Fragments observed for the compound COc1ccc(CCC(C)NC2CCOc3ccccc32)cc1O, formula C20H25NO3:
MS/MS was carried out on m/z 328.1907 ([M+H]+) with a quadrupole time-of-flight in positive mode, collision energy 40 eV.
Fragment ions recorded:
mass;Abundance
77.039;27
79.054;34
103.055;27
105.070;592
133.066;1000
137.060;247
